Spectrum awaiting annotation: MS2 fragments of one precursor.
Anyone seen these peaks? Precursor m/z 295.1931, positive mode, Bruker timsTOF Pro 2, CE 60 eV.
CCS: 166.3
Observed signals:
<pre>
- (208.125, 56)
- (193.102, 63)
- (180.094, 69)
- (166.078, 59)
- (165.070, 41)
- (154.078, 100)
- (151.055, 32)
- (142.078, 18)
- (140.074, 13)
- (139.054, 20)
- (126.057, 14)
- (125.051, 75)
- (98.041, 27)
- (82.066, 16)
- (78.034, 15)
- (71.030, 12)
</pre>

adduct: [M+H]+
formula: C15H23FN4O
smiles: CCc1ncnc(N2CCCC2CN2CCOCC2)c1F
